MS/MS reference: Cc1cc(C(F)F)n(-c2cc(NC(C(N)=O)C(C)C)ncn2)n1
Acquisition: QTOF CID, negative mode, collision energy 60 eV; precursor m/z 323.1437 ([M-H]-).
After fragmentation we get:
111.0367 100
222.0603 81
145.0521 69
170.0499 52
143.0373 44
155.0369 44
106.0412 42
169.0520 33
131.0435 30
121.0516 29
182.0501 27
157.0520 24
196.0637 23
161.0259 20
202.0529 20
181.0385 20
Ion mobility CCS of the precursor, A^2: 178.8
